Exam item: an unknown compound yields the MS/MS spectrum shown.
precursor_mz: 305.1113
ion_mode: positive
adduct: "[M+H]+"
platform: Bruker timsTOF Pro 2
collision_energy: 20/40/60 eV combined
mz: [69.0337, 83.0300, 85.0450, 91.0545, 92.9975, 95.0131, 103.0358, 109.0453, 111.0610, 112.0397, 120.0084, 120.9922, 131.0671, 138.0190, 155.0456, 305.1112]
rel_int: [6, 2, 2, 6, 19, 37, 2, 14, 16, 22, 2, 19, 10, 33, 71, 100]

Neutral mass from [M+H]+: 305.1113 - 1.0073 = 304.1040 Da.
Candidates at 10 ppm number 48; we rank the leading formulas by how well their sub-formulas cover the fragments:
C13H15F3N2O3 +1.8 ppm, 100%
C13H18F2N2O2S -5.5 ppm, 100%
C11H12N8O3 +2.6 ppm, 87%
Rather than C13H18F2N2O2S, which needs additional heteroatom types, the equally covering C13H15F3N2O3 is selected (+1.8 ppm, RDBE 6).
So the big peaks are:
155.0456 C6H7N2O3+, loss of C7H9F3
138.0190 C6H4NO3+, loss of C7H12F3N
120.9922 C6HO3+, loss of C7H15F3N2
112.0397 C5H6NO2+, loss of C8H10F3NO
95.0131 C5H3O2+, loss of C8H13F3N2O
Taken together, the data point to N4-[3-(trifluoromethyl)cyclohexyl]furan-2,4-dicarboxamide (C13H15F3N2O3; NC(=O)c1cc(C(=O)NC2CCCC(C(F)(F)F)C2)co1).
